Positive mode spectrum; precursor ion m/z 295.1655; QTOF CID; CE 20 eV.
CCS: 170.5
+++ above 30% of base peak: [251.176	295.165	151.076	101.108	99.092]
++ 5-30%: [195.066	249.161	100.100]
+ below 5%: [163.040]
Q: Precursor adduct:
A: [M+H]+
Q: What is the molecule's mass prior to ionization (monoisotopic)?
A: 294.1580
Q: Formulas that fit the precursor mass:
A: C15H22N2O4 (+0.9 ppm), C18H21F3 (-4.5 ppm), C15H25ClF2O (+6.9 ppm); 21 CHNOPSFCl formulas within 10 ppm
Q: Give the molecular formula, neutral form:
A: C15H22N2O4
Q: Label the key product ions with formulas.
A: 251.176 C14H23N2O2+; 151.076 C9H11O2+; 101.108 C5H13N2+
Q: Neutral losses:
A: CO2 (carbon dioxide) to 251.176
Q: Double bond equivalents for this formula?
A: 6
Q: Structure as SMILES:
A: COc1cc(OC)cc(C(C(=O)O)N2CCN(C)CC2)c1
